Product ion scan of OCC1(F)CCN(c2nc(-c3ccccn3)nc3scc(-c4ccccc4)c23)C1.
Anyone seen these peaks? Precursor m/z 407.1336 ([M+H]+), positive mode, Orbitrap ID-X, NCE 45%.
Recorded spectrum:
55.0542   2
83.0490   11
96.0443   3
184.0216   2
288.0592   72
290.0747   7
300.0712   2
305.0857   14
306.0696   7
317.0857   9
328.0898   3
340.0897   9
357.1165   100
369.1164   84
387.1272   27
407.1334   10
